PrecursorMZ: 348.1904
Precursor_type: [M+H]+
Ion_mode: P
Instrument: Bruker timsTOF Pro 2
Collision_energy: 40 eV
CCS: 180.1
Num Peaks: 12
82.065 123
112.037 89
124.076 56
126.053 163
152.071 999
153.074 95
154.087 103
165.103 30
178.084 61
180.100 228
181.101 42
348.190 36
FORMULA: C16H24F3N3O2
SMILES: CC(C)c1nc(C(=O)NCC2CCCN(CC(F)(F)F)C2)c(C)o1
NAME: 5-methyl-2-(propan-2-yl)-N-{[1-(2,2,2-trifluoroethyl)piperidin-3-yl]methyl}-1,3-oxazole-4-carboxamide
